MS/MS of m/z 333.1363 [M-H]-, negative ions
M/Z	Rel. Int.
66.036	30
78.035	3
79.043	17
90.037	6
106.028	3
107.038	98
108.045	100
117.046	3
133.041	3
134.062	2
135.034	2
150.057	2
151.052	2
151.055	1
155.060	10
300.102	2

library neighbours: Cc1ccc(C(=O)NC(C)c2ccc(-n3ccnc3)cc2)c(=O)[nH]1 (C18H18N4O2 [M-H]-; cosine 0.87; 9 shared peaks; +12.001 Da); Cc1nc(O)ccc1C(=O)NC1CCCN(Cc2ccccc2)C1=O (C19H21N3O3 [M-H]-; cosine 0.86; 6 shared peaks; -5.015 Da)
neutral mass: 334.1430
formula: C19H18N4O2
fragments: 155.060 C10H7N2-; 133.041 C7H5N2O-; 108.045 C6H6NO-; 90.037 C6H4N-; 79.043 C5H5N-; 66.036 C4H4N-
smiles: Cc1ccc(C(=O)NC(C)c2ccc(-c3cncnc3)cc2)c(=O)[nH]1
instrument: Bruker timsTOF Pro 2
collision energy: 60 eV
ccs: 190.8
